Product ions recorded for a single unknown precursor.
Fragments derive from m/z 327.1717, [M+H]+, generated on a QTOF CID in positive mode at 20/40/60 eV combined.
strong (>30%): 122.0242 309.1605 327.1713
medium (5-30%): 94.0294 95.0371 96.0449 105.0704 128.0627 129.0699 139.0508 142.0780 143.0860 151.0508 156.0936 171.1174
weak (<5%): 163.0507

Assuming [M+H]+, what neutral mass results? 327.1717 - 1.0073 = 326.1644 Da.
39 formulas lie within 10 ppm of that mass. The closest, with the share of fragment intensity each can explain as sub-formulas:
C16H23FN2O4 +0.7 ppm, 79%
C19H22N2O3 +4.2 ppm, 100%
C14H23ClN6O +6.9 ppm, 98%
C13H23N6O2P +7.4 ppm, 100%
Coverage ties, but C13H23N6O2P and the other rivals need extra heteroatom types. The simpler C19H22N2O3 is right (+4.2 ppm; RDBE 10).
Candidate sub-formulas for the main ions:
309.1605 C19H21N2O2+, loss of water (H2O)
171.1174 C13H15+, loss of C6H8N2O3
143.0860 C11H11+, loss of C8H12N2O3
122.0242 C6H4NO2+, loss of C13H19NO
94.0294 C5H4NO+, loss of C14H19NO2
Substructure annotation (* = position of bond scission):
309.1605 *C1(Cc2cccc(C)c2)CCN(C(=O)c2cc[nH]c(=O)c2)CC1
122.0242 *C(=O)c1cc[nH]c(=O)c1
94.0294 *c1cc[nH]c(=O)c1
What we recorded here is 4-{4-hydroxy-4-[(3-methylphenyl)methyl]piperidine-1-carbonyl}-1,2-dihydropyridin-2-one, with formula C19H22N2O3 and SMILES Cc1cccc(CC2(O)CCN(C(=O)c3cc[nH]c(=O)c3)CC2)c1.
